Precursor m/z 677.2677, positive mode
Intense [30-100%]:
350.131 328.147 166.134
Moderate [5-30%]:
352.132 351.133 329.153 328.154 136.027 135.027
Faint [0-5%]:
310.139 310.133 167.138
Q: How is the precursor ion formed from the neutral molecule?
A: [2M+Na]+
Q: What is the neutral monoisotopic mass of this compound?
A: 327.1405
Q: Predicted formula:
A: C18H21N3OS
Q: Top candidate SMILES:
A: Cc1cc(C2CCCN(C(=O)C3CSc4ccccc43)C2)n[nH]1
Q: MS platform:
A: Bruker timsTOF Pro 2
Q: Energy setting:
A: 60 eV
Q: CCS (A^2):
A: 243.7
